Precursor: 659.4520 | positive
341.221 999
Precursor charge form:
[2M+Na]+
Provide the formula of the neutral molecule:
C19H30N2O2
Peak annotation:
341.221 C19H30N2NaO2+
Instrument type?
Bruker timsTOF Pro 2
Energy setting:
20 eV
CCS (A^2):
251.7
